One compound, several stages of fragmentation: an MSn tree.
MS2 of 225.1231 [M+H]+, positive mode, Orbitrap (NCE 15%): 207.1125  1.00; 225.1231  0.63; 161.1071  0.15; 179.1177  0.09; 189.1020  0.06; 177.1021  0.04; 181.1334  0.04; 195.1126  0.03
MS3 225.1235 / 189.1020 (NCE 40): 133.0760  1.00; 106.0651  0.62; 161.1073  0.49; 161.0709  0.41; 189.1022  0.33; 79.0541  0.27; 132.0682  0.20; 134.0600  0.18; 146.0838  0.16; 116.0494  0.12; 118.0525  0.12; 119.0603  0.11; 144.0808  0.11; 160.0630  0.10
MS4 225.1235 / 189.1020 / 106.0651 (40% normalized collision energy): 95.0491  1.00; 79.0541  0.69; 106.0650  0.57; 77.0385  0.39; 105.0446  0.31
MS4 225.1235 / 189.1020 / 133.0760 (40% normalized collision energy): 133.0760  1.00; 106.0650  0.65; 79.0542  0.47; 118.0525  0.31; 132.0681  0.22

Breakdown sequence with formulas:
C11H17N2O3+, minus H4O2 gives C11H13N2O+, minus C4H5NO gives C7H8N+
C11H17N2O3+, minus H4O2 gives C11H13N2O+, minus C3H4O gives C8H9N2+
{"formula": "C11H16N2O3", "smiles": "CCn1cc(C(=O)O)c(C2CCOCC2)n1"}
